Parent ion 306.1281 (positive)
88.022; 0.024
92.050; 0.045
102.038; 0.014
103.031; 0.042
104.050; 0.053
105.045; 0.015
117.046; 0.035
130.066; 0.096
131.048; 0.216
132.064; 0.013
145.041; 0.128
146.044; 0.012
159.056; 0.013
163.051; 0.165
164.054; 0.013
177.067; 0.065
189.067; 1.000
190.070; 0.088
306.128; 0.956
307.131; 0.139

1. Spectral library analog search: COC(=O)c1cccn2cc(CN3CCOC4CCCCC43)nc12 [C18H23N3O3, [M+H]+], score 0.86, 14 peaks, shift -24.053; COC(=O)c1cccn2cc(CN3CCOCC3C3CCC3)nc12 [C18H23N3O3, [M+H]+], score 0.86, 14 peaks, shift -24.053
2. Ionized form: [M+H]+
3. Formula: C15H19N3O2S
4. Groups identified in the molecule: ester; methoxy; tertiary amine; thioether; pyridine; imidazole
5. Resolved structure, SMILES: COC(=O)c1cccn2cc(CN3CCSC(C)C3)nc12
6. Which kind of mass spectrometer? Bruker timsTOF Pro 2
7. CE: 20/40/60 eV combined
8. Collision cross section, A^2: 171.8
